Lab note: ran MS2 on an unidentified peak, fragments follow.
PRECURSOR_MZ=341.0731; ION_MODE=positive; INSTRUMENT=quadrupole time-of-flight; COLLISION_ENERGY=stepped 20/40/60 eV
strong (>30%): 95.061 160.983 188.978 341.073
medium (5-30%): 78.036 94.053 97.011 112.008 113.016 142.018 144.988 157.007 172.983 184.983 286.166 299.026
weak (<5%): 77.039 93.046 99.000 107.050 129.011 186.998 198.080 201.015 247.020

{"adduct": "[M+H]+", "neutral_losses": "C3H6 (propene) to 299.026", "formula": "C15H17ClN2O3S", "groups": "aniline nitrogen, sulfonamide, benzene ring, pyridine, aryl chloride", "smiles": "CCCOc1cc(C)c(Cl)cc1S(=O)(=O)Nc1ccccn1", "name": "5-chloro-4-methyl-2-propoxy-N-(pyridin-2-yl)benzene-1-sulfonamide"}
